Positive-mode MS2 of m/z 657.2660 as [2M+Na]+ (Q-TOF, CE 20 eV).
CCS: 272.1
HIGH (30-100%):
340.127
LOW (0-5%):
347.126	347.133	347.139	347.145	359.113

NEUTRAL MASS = 317.1376
FORMULA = C16H19N3O4
